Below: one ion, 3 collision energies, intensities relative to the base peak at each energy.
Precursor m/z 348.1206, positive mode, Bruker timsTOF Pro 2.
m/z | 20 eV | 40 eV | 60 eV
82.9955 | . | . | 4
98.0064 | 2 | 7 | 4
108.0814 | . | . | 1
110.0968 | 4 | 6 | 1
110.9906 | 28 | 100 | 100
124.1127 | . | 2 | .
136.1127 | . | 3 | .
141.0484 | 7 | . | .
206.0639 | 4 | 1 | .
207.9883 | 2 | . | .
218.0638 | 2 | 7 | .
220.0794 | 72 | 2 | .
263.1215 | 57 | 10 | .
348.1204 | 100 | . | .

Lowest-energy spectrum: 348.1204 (C17H22N3OS2+) on top. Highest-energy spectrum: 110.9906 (C5H3OS+) on top.
{"adduct": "[M+H]+", "fragments": "263.1215 C14H19N2OS+, 220.0794 C12H14NOS+, 110.9906 C5H3OS+", "formula": "C17H21N3OS2", "smiles": "C1CC2(CCN1C(=O)c1cccs1)CC2N(C)Cc1nccs1"}
